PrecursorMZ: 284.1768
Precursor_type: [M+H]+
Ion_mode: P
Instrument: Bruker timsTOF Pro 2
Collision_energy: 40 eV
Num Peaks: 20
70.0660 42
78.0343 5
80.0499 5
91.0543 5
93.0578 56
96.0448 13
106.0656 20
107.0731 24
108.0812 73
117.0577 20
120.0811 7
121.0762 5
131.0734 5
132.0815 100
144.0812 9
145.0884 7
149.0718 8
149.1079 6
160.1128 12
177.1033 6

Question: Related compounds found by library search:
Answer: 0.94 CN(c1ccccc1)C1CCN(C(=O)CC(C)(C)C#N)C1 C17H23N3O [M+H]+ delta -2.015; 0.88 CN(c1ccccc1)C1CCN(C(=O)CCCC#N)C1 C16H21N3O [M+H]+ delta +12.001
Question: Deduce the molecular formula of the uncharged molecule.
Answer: C17H21N3O
Question: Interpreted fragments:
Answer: 132.0815 C9H10N+; 108.0812 C7H10N+; 107.0731 C7H9N+; 93.0578 C6H7N+; 70.0660 C4H8N+
Question: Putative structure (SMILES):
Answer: CN(c1ccccc1)C1CCN(C(=O)CC2(C#N)CC2)C1
